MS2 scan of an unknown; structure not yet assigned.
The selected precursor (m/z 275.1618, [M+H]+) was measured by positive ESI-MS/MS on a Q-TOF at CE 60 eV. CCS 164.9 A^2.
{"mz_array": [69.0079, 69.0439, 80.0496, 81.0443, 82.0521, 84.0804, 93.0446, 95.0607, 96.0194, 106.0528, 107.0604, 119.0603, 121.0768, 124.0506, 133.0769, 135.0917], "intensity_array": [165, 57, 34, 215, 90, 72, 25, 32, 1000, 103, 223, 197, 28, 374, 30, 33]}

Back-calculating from [M+H]+, 275.1618 - 1.0073 yields a neutral mass of 274.1545 Da.
Candidate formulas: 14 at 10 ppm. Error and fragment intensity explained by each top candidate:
C13H18N6O +1.1 ppm, 100%
C10H19FN6O2 -3.0 ppm, 92%
C11H23N4O2P -4.9 ppm, 92%
Consensus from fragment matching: C13H18N6O (+1.1 ppm error, RDBE 8).
Identify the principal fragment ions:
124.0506 C5H6N3O+, loss of C8H13N3
119.0603 C7H7N2+, loss of C6H12N4O
107.0604 C6H7N2+, loss of C7H12N4O
106.0528 C6H6N2+, loss of C7H13N4O
96.0194 C3H2N3O+, loss of C10H17N3
84.0804 C5H10N+, loss of C8H9N5O; tetrahydropyridinium (piperidine type)
82.0521 C4H6N2+, loss of C9H13N4O
81.0443 C4H5N2+, loss of C9H14N4O
69.0439 C3H5N2+, loss of C10H14N4O
Fragments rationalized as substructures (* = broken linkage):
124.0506 *C(=O)c1cnn(CC)n1
119.0603 *CCCC(*)c1ncc[nH]1
107.0604 *CCC(*)c1ncc[nH]1
106.0528 *CCC(*)c1ncc[nH]1
Annotation: CCn1ncc(C(=O)N2CCCCC2c2ncc[nH]2)n1, C13H18N6O
Note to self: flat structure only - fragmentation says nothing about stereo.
